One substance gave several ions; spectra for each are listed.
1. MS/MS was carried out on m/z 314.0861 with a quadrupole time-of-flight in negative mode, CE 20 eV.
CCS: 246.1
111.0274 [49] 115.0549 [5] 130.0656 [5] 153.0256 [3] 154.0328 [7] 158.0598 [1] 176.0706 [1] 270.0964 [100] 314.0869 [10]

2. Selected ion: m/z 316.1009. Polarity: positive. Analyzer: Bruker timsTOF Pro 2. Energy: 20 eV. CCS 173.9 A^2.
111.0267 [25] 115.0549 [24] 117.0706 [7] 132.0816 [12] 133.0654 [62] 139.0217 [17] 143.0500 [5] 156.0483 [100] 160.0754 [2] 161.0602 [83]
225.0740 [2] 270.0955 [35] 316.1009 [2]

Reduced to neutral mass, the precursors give 315.0934 from 314.0861 as [M-H]-, 315.0936 from 316.1009 as [M+H]+.
1. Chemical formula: C17H17NO3S
2. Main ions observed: from the [M+H]+ precursor, 270.0955 C16H16NOS+; 161.0602 C10H9O2+; 156.0483 C7H10NOS+; 133.0654 C9H9O+; 111.0267 C6H7S+
3. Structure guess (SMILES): s1c(C)ccc1CC(=O)NC1CC(C(=O)O)c2ccccc21
